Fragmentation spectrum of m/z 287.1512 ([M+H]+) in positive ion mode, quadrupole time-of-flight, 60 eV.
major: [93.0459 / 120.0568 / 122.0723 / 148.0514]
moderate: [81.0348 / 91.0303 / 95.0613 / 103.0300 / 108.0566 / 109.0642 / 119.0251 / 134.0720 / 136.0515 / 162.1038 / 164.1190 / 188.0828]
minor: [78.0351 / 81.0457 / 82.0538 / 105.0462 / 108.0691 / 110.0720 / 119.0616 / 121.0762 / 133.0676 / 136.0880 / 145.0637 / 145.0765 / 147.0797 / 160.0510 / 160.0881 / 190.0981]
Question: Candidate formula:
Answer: C15H18N4O2
Question: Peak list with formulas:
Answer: 162.1038 C9H12N3+, 148.0514 C7H6N3O+, 136.0515 C6H6N3O+, 122.0723 C6H8N3+, 120.0568 C6H6N3+, 119.0251 C6H3N2O+, 93.0459 C5H5N2+, 91.0303 C5H3N2+
Question: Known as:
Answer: 3-[(furan-3-yl)methyl]-1-[2-(pyrrolidin-1-yl)pyridin-3-yl]urea
Question: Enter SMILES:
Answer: O=C(NCc1ccoc1)Nc1cccnc1N1CCCC1
